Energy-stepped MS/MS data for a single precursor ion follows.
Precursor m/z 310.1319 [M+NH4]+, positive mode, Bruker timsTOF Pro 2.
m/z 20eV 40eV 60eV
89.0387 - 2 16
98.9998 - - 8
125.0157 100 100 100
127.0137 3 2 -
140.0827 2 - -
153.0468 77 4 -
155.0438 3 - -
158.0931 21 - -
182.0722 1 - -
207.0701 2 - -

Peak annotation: 125.0157 C7H6Cl+, 89.0387 C7H5+
Neutral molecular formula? C15H17ClN2O2
Enter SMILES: CN1C(=O)CCCC1C(=O)N1CCc2cc(Cl)ccc21
